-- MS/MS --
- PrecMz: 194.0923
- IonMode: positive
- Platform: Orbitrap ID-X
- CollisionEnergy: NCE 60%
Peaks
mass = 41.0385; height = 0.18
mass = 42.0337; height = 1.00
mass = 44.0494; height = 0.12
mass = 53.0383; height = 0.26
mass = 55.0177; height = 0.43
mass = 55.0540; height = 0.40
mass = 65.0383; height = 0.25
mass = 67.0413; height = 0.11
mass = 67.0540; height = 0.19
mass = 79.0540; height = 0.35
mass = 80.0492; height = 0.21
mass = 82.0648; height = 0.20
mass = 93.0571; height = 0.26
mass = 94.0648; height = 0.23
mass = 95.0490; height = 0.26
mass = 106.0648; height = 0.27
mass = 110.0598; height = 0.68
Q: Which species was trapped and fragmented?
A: [M+H-H2O]+
Q: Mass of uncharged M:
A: 211.0957
Q: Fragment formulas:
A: 95.0490 C6H7O+, 79.0540 C6H7+, 67.0540 C5H7+, 65.0383 C5H5+, 55.0540 C4H7+, 55.0177 C3H3O+, 53.0383 C4H5+, 41.0385 C3H5+
Q: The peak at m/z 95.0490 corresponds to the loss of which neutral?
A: C3H5N3O
Q: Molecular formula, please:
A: C9H13N3O3
Q: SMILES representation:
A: Cn1cc(C2OCCCC2C(=O)O)nn1
